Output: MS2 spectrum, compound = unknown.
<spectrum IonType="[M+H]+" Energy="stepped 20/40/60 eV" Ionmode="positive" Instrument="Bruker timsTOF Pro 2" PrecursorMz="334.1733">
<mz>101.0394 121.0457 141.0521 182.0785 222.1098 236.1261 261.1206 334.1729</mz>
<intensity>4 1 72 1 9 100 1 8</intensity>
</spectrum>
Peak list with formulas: 236.1261 C14H16F2N+; 222.1098 C13H14F2N+; 141.0521 C8H7F2+. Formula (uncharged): C18H21F2N3O. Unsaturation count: 9. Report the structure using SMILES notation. CCc1nnc(C23CCC2CCN3Cc2c(F)ccc(C)c2F)o1.
